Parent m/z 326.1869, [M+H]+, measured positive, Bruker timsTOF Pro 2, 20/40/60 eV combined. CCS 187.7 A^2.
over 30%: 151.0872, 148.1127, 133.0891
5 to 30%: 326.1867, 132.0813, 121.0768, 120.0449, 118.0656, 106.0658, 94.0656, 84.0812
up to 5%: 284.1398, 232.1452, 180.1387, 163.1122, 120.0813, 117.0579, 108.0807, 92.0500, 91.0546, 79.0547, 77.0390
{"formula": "C19H23N3O2", "smiles": "CNC(=O)c1ccc(NC(=O)CNc2ccccc2C(C)C)cc1", "name": "N-methyl-4-(2-{[2-(propan-2-yl)phenyl]amino}acetamido)benzamide"}
